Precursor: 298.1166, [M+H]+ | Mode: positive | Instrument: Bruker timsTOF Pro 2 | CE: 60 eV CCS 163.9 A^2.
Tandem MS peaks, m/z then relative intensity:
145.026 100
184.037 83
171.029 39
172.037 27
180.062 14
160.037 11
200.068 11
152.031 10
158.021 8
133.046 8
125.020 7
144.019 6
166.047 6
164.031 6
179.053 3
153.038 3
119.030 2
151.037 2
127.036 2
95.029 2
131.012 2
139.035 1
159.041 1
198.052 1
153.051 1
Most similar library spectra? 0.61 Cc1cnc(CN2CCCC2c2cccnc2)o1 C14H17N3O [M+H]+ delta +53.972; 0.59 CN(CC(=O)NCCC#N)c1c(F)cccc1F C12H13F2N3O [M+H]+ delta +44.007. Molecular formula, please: C14H14F3N3O. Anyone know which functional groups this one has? aniline nitrogen; benzene ring; aryl fluoride. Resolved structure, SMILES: CCc1nnc(CN2CCCc3c(F)c(F)cc(F)c32)o1. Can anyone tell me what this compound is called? 1-[(5-ethyl-1,3,4-oxadiazol-2-yl)methyl]-5,6,8-trifluoro-1,2,3,4-tetrahydroquinoline.
